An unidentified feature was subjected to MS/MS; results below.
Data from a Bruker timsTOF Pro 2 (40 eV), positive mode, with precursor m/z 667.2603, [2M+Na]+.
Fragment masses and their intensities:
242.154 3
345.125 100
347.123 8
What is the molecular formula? C16H22N2O3S. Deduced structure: Cc1ccccc1C1CC1C(=O)N1CCCC1CS(N)(=O)=O.
